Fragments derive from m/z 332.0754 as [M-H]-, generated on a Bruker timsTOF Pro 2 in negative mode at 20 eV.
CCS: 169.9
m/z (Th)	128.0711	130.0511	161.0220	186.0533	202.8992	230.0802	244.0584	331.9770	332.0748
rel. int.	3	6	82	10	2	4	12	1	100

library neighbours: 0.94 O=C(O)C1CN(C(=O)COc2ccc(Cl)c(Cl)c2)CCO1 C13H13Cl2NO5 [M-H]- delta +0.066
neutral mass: 333.0824
formula: C14H14F3NO5
fragments: 230.0802 C11H11F3NO-; 186.0533 C9H7F3N-; 161.0220 C7H4F3O-; 130.0511 C5H8NO3-
groups: carboxylic acid, amide, benzene ring, morpholine, trifluoromethyl
smiles: O=C(O)C1CN(C(=O)COc2ccc(C(F)(F)F)cc2)CCO1
